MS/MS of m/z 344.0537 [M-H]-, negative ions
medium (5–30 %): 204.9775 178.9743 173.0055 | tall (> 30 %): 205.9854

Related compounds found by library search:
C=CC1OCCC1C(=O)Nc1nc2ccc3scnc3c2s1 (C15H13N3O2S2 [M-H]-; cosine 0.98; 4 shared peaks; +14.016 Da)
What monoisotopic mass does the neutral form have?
345.0606
Formulas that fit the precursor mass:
C15H15Cl2F2N3 (-0.4 ppm), C12H18ClF2NO4S (-1.0 ppm), C16H15N3O2S2 (+1.2 ppm), C13H16FN3O3S2 (-2.1 ppm), C12H16Cl2F3N3O (-3.7 ppm); 54 CHNOPSFCl formulas within 5 ppm
Elemental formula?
C16H15N3O2S2
Molecular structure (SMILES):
O=C(Nc1nc2ccc3scnc3c2s1)C1OCC2CCCC21
Instrument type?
Orbitrap ID-X
CE:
NCE 60%
